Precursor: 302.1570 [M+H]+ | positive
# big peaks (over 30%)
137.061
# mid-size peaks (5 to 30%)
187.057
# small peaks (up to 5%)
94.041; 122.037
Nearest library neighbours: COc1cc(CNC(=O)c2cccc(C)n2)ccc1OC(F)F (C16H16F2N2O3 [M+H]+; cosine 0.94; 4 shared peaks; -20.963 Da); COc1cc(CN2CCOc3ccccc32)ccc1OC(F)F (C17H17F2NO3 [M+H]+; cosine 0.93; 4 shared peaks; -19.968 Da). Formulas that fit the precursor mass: C15H21F2NO3 (+2.6 ppm), C9H23N3O8 (+4.0 ppm), C15H24FNO2S (-4.8 ppm), C8H24N5O5P (-5.9 ppm); 24 CHNOPSFCl formulas within 10 ppm. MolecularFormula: C15H21F2NO3. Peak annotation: 187.057 C9H9F2O2+. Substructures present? alcohol; methoxy; tertiary amine; benzene ring; piperidine. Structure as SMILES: COc1cc(CN2CCC(CO)CC2)ccc1OC(F)F. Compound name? (1-{[4-(difluoromethoxy)-3-methoxyphenyl]methyl}piperidin-4-yl)methanol. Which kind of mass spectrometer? Bruker timsTOF Pro 2. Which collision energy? 40 eV. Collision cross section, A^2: 170.2.
